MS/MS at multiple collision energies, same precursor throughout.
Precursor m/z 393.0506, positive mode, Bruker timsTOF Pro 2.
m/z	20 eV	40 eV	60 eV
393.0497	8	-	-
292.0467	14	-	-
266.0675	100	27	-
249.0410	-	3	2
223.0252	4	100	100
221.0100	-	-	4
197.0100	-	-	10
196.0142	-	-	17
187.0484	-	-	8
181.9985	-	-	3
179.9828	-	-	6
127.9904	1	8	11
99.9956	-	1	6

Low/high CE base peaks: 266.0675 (C10H12ClF3N3+) / 223.0252 (C8H7ClF3N2+).
ADDUCT: [M+H]+
FRAGMENTS: 266.0675 C10H12ClF3N3+; 223.0252 C8H7ClF3N2+; 197.0100 C6H5ClF3N2+; 127.9904 C5H3ClNO+
FORMULA: C15H13Cl2F3N4O
SMILES: O=C(c1cc(Cl)c[nH]1)N1CCN(c2ncc(C(F)(F)F)cc2Cl)CC1
